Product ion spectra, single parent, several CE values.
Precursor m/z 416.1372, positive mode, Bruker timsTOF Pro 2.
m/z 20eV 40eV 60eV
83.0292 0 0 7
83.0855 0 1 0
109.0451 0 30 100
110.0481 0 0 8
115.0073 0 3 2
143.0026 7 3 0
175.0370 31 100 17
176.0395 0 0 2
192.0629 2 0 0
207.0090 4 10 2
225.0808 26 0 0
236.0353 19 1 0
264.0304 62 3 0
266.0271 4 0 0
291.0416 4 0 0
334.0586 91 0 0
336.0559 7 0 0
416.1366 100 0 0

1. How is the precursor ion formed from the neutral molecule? [M+H]+
2. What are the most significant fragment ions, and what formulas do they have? 334.0586 C11H11F3N5O2S+, 264.0304 C10H9F3NO2S+, 236.0353 C9H9F3NOS+, 225.0808 C9H13N4OS+, 175.0370 C8H6F3O+
3. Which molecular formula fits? C17H20F3N5O2S
4. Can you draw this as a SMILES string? O=C(CSc1nnnn1C1CCCCC1)NCc1ccccc1OC(F)(F)F
5. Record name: 2-[(1-cyclohexyl-1H-1,2,3,4-tetrazol-5-yl)sulfanyl]-N-{[2-(trifluoromethoxy)phenyl]methyl}acetamide
